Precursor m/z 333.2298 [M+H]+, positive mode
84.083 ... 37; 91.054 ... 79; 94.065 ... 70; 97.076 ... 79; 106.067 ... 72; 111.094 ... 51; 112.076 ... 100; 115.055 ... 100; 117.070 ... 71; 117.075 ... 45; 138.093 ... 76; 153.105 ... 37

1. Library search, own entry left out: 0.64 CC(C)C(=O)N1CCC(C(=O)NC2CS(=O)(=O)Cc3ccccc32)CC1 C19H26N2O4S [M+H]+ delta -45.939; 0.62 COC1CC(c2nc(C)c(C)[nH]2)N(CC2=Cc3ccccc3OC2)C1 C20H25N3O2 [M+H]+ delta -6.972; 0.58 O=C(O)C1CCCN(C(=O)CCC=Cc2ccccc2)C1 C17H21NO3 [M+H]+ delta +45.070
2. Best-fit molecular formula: C18H28N4O2
3. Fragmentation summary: 138.093 C8H12NO+; 117.070 C9H9+; 115.055 C9H7+; 112.076 C6H10NO+; 106.067 C7H8N+; 97.076 C5H9N2+; 94.065 C6H8N+; 91.054 C7H7+
4. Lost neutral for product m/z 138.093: C10H17N3O
5. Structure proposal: C1C(C(=O)NCCN)CCCN1C(=O)C(C)C(N)c1ccccc1
6. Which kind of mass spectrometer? Bruker timsTOF Pro 2
7. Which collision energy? 60 eV
8. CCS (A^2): 178.8
